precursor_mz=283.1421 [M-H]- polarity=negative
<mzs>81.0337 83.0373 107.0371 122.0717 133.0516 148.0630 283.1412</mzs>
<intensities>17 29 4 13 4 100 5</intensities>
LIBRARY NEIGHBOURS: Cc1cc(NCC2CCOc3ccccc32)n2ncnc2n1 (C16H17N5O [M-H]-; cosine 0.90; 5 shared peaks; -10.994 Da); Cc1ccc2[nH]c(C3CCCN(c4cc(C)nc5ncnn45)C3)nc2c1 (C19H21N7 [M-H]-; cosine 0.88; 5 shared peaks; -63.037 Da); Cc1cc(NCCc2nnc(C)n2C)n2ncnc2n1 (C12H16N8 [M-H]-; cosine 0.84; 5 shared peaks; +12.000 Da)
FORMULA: C13H16N8
RDBE: 10
SMILES: Cc1cc(N2CCCC(c3nnc[nH]3)C2)n2ncnc2n1
NAME: 1-{5-methyl-[1,2,4]triazolo[1,5-a]pyrimidin-7-yl}-3-(4H-1,2,4-triazol-3-yl)piperidine
INSTRUMENT: Bruker timsTOF Pro 2
COLLISION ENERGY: 40 eV
CCS: 167.0
